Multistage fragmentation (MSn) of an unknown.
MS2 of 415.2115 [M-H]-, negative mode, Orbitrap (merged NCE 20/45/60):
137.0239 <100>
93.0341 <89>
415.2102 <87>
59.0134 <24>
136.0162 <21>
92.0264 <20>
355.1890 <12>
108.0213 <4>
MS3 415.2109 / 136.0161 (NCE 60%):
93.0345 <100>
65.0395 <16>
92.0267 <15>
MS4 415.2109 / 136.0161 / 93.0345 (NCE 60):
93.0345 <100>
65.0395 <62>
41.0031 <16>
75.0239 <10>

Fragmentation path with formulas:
C24H31O6-, minus C17H27O3 gives C7H4O3-
Which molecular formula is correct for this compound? C24H32O6. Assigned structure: CC(=O)OC1CC(O)(C(C)C)C2C(OC(=O)c3ccc(O)cc3)CC(C)=CCC12C. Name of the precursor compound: 8-Daucene-2,4,6-triol, O-(4-Hydroxybenzoyl), 2-Ac. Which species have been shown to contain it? Ferula communis.
